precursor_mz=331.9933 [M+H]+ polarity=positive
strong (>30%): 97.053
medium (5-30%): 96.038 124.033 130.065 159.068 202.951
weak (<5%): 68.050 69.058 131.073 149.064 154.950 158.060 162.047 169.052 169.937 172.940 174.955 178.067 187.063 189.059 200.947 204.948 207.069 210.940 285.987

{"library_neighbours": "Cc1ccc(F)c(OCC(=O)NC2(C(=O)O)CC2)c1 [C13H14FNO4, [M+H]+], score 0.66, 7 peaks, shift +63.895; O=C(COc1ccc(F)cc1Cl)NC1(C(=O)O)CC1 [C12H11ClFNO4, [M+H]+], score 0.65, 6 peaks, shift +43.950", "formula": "C12H11BrFNO4", "name": "1-[2-(4-bromo-2-fluorophenoxy)acetamido]cyclopropane-1-carboxylic acid", "smiles": "O=C(COc1ccc(Br)cc1F)NC1(C(=O)O)CC1", "instrument": "Bruker timsTOF Pro 2", "collision_energy": "40 eV", "ccs": "164.7"}
